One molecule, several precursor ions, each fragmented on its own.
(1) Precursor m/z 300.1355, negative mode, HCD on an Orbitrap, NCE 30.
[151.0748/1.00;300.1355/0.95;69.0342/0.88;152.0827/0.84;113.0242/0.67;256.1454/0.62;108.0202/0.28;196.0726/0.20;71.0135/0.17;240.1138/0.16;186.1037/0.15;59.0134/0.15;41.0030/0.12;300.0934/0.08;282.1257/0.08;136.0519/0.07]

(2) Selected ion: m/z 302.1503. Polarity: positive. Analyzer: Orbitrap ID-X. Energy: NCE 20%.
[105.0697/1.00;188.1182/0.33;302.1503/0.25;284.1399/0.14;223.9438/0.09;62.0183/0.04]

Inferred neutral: 301.1428 from 300.1355 as [M-H]-; 301.1430 from 302.1503 as [M+H]+
formula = C16H19N3O3
fragments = from the [M-H]- precursor, 256.1454 C15H18N3O-, 152.0827 C7H10N3O-, 151.0748 C7H9N3O-, 113.0242 C5H5O3-, 69.0342 C4H5O-
smiles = Cc1ccccc1Cn1ccc(NC(=O)CCCC(=O)O)n1
name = 5-{[1-(2-methylbenzyl)-1H-pyrazol-3-yl]amino}-5-oxopentanoic acid
